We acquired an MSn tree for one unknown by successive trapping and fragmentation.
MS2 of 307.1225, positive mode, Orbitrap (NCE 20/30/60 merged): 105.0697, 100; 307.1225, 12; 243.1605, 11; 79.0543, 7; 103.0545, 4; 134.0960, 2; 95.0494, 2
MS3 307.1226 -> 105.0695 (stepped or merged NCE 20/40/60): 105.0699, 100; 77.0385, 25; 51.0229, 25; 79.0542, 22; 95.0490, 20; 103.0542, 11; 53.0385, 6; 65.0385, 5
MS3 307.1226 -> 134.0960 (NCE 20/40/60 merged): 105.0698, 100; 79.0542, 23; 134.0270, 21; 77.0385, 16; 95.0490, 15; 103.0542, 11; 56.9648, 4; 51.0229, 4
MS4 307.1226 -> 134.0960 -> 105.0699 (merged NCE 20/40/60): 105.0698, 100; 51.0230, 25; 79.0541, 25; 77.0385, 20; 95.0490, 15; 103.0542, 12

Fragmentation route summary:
C14H19N4O2S+ -(C6H10N4O2S)-> C8H9+
Question: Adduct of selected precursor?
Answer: [M+H]+
Question: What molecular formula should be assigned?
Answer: C14H18N4O2S
Question: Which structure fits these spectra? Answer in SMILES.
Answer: Cc1cccc(CS(=O)(=O)N2CC(Cn3ccnn3)C2)c1
